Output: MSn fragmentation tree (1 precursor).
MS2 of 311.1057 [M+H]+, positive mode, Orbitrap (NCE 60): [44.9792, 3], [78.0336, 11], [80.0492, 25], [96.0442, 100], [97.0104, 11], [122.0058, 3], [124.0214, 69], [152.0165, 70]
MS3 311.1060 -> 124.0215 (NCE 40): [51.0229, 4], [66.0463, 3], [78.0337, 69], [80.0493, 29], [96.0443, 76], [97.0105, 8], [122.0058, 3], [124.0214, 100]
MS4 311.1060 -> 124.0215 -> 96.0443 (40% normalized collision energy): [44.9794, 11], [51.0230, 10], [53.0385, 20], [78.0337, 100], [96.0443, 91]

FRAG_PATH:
C14H19N2O4S+ -(C8H13NO4)-> C6H6NS+
What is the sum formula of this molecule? C14H18N2O4S
SMILES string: COC(=O)C1CC(OC)CN1C(=O)c1cccnc1SC
